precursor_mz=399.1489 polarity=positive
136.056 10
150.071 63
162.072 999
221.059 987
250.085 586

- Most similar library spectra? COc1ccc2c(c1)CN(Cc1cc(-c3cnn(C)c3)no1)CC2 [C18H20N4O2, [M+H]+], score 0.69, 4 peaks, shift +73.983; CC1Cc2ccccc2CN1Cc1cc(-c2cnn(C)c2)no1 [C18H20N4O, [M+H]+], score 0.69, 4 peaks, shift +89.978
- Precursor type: [M+H]+
- Deduce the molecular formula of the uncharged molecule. C20H19F5N2O
- Is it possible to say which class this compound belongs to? Indoles and derivatives / Tryptamines and derivatives
- What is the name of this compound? Idalopirdine
- Write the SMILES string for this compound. Fc1ccc2c(CCNCc3cccc(OCC(F)(F)C(F)F)c3)c[nH]c2c1
- MS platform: Orbitrap ID-X
- Which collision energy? 30% (normalized)
